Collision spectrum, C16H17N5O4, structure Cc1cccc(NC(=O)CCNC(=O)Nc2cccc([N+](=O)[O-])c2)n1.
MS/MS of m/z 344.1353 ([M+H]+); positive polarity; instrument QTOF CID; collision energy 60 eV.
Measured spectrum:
peak_list = [(163.087, 5, "C9H11N2O+"), (145.077, 9, "C9H9N2+"), (135.056, 3, "C7H7N2O+"), (121.077, 9, "C7H9N2+"), (110.061, 3), (109.077, 100, "C6H9N2+"), (92.050, 76, "C6H6N+")]
Ion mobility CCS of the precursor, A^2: 180.6
